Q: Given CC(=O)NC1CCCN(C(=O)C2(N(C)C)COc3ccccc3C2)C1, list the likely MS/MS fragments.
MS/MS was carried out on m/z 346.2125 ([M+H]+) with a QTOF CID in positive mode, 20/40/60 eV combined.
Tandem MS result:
105.0701  3 "C8H9+", 131.0495  20 "C9H7O+", 133.0640  2 "C9H9O+", 143.1185  4 "C7H15N2O+", 148.1125  5 "C10H14N+", 160.0761  6 "C10H10NO+", 161.0835  6 "C10H11NO+", 174.0919  3 "C11H12NO+", 176.1076  100 "C11H14NO+", 346.2131  3 "C19H28N3O3+"
Collision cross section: 179.7
